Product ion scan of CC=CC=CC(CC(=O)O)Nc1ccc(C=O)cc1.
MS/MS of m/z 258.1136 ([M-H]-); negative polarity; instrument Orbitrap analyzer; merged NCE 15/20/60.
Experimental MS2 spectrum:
59.0136|5
119.0503|8
120.0454|84
158.0613|4
160.0769|3
173.0971|3
214.1232|100
258.1124|11
